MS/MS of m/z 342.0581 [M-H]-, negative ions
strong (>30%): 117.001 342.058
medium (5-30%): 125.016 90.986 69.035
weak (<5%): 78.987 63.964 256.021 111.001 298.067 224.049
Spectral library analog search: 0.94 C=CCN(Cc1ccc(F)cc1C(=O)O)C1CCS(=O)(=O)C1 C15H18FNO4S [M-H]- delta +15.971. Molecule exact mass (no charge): 343.0645. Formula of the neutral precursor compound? C15H18ClNO4S. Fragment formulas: 256.021 C11H11ClNO2S-; 125.016 C7H6Cl-; 117.001 C4H5O2S-; 90.986 C2H3O2S-; 78.987 CH3O2S-; 63.964 O2S-. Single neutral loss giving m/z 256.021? C4H6O2. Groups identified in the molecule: carboxylic acid, sulfone, tertiary amine, benzene ring, aryl chloride. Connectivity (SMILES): C=CCN(Cc1c(Cl)cccc1C(=O)O)C1CCS(=O)(=O)C1. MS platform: Bruker timsTOF Pro 2. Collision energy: stepped 20/40/60 eV. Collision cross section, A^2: 173.5.
